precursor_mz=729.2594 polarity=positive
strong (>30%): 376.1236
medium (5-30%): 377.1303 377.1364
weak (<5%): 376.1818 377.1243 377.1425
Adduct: [2M+Na]+
Neutral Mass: 353.1351
Formula: C17H18F3N3O2
Rdbe: 9
Instrument: Bruker timsTOF Pro 2
Collision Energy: 40 eV
Ccs: 240.1
